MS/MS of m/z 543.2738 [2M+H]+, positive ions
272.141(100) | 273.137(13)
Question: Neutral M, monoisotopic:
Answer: 271.1321
Question: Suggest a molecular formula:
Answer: C15H17N3O2
Question: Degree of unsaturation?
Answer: 9
Question: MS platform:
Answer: Bruker timsTOF Pro 2
Question: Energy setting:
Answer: 20 eV
